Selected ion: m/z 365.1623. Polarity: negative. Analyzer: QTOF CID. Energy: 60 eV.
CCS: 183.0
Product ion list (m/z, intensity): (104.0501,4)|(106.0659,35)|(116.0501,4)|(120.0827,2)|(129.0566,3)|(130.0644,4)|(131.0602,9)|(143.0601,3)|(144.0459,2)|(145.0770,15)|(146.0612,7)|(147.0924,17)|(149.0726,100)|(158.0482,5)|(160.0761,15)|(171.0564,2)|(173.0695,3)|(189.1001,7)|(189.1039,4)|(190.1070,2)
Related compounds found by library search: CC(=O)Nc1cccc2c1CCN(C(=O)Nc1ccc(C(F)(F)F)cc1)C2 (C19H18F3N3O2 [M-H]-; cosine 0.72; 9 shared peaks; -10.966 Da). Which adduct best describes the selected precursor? [M-H]-. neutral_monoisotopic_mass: 366.1692. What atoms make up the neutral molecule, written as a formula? C20H22N4O3. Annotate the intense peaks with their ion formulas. 149.0726 C8H9N2O-; 147.0924 C9H11N2-; 106.0659 C7H8N-. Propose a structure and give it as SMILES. CC(=O)Nc1cccc2c1CCN(C(=O)Nc1ccc(C)c(C(N)=O)c1)C2. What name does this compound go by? N-(3-carbamoyl-4-methylphenyl)-5-acetamido-1,2,3,4-tetrahydroisoquinoline-2-carboxamide.
